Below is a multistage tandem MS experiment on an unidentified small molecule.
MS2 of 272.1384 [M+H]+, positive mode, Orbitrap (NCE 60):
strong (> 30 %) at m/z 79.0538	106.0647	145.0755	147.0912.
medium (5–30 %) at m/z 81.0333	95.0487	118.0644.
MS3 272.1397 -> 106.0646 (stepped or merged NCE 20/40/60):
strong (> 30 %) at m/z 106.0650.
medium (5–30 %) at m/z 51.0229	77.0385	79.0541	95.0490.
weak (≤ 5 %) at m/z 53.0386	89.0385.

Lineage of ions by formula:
C15H18N3O2+ -(C8H10N2O2)-> C7H8N+
What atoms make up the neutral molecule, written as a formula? C15H17N3O2. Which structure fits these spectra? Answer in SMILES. Cc1ncc2c(n1)CCCC2NC(=O)Cc1ccco1.
